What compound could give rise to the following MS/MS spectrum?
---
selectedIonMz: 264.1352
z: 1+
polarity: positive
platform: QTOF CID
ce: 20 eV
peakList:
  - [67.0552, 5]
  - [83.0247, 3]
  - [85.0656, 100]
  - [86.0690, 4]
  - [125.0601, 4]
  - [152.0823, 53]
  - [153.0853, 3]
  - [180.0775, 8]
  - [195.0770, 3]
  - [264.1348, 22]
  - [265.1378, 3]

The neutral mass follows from [M+H]+ as 264.1352 - 1.0073 = 263.1279 Da.
For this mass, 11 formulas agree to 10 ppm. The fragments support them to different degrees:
C10H18FN3O4 -0.8 ppm, 68%
C11H22NO4P -2.7 ppm, 95%
C12H22ClNO3 -3.4 ppm, 92%
C13H17N3O3 +3.5 ppm, 95%
C7H18N7O2P +7.5 ppm, 95%
Coverage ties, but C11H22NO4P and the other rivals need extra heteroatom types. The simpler C13H17N3O3 is right (+3.5 ppm; RDBE 7).
Proposed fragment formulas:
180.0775 C8H10N3O2+, loss of C5H8O
152.0823 C7H10N3O+, loss of C6H8O2
85.0656 C5H9O+, loss of C8H9N3O2
67.0552 C5H7+, loss of C8H11N3O3
For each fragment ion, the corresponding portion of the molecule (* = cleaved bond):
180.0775 *c1nc(-c2coc(CCC)n2)no1
85.0656 *C1CCCCO1
Note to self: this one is CCCc1nc(-c2noc(C3CCCCO3)n2)co1, C13H17N3O3.
